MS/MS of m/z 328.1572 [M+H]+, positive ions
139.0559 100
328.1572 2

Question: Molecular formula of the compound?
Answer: C17H18FN5O
Question: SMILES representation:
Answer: COc1ccc(CN2CCN(c3nccnc3C#N)CC2)cc1F
Question: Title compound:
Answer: 3-{4-[(3-fluoro-4-methoxyphenyl)methyl]piperazin-1-yl}pyrazine-2-carbonitrile
Question: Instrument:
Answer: Bruker timsTOF Pro 2
Question: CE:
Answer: 20 eV
Question: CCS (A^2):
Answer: 181.6
